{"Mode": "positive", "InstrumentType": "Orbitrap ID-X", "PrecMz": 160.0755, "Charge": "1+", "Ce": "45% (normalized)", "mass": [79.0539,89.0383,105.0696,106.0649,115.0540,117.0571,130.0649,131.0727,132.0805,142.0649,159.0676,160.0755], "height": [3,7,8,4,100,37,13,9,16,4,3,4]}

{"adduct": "[M+H]+", "formula": "C10H9NO", "precursor_ion": "C10H10NO+", "fragments": "132.0805 C9H10N+, 130.0649 C9H8N+, 115.0540 C9H7+", "smiles": "Nc1cccc(-c2ccco2)c1", "name": "3-(furan-2-yl)aniline"}
